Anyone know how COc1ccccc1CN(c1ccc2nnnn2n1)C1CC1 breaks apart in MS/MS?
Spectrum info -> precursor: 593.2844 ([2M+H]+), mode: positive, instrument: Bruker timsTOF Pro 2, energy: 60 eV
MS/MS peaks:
MZ=91.055 | I=32 | id=C7H7+
MZ=93.070 | I=7 | id=C7H9+
MZ=121.065 | I=100 | id=C8H9O+
MZ=143.073 | I=2 | id=C10H9N+
MZ=149.070 | I=3
MZ=159.069 | I=3
MZ=174.093 | I=3 | id=C11H12NO+
MZ=185.071 | I=2
MZ=297.146 | I=17 | id=C15H17N6O+
CCS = 261.0
